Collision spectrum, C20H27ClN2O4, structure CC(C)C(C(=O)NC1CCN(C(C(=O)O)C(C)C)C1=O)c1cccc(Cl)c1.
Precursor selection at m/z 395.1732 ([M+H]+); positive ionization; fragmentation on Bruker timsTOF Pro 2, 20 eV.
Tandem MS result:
Peak	MZ	Relative intensity
1	84.081	0.02
2	125.016	0.10
3	127.124	0.04
4	130.087	0.02
5	155.118	0.42
6	167.063	0.29
7	183.113	0.07
8	201.124	0.84
9	331.157	0.05
10	349.168	1.00
11	377.163	0.20
12	395.174	0.31
